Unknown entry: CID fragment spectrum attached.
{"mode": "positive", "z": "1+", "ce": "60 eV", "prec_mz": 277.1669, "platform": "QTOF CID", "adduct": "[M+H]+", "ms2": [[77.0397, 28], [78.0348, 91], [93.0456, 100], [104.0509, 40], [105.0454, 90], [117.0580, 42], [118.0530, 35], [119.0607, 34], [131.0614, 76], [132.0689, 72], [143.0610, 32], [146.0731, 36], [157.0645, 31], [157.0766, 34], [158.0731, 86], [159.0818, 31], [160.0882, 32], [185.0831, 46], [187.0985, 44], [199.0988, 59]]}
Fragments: 158.0731 C9H8N3+; 105.0454 C6H5N2+; 78.0348 C5H4N+
Formula: C14H20N4O2
Groups: alcohol, aniline nitrogen, pyridine, pyrazole
Smiles: Cc1cnn(-c2cccc(N(CCO)CCCO)n2)c1
